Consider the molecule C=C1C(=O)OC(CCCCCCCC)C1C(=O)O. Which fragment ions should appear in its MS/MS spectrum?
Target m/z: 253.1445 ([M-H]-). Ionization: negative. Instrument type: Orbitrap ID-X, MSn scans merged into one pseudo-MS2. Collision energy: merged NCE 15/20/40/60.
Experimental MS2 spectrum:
57.0343   3 C3H5O-
141.1283   4 C9H17O-
165.1646   5 C12H21-
209.1542   100 C13H21O2-
253.1436   52 C14H21O4-
